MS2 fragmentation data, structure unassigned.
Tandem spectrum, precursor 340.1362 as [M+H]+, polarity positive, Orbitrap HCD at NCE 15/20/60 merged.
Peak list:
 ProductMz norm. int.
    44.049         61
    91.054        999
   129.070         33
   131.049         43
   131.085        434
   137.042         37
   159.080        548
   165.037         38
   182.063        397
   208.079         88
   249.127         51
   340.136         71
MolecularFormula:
C20H21NO2S
Proposed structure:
CC(Cc1cc2ccccc2o1)NC(=O)CSCc1ccccc1
